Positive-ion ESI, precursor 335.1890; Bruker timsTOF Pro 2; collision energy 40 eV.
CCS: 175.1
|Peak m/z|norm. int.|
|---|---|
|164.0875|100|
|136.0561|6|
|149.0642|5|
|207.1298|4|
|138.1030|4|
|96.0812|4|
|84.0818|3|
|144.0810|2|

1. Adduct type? [M+H]+
2. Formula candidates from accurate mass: C12H26F4N4S (+0.9 ppm), C18H27N2O2P (+2.1 ppm), C17H23FN4O2 (+3.6 ppm), C15H31N2O2PS (-8.0 ppm); 30 CHNOPSFCl formulas within 10 ppm
3. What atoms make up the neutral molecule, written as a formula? C17H23FN4O2
4. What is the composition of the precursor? C17H24FN4O2+
5. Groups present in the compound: methoxy; tertiary amine; aniline nitrogen; benzene ring; piperidine; aryl fluoride
6. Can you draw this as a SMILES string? COC(C)c1noc(CN2CCC(Nc3ccc(F)cc3)CC2)n1
